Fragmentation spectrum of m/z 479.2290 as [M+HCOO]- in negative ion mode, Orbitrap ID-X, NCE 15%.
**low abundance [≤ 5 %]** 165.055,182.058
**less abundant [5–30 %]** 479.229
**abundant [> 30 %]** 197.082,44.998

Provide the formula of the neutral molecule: C24H34O7
Which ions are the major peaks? 197.082 C10H13O4-, 165.055 C9H9O3-
What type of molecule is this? Fatty Acyls / Fatty alcohols
Identify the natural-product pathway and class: Polyketides; Linear polyketides; Open-chain polyketides
Groups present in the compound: alcohol; methoxy; epoxide
Best-matching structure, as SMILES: COc1c(C)c(C(C)(O)C(O)C(C)=CC(C)=CC2(C)OC(C)C3(C)OC23)oc(=O)c1C
Compound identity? Verrucosidinol
Detected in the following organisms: Penicillium aurantiogriseum
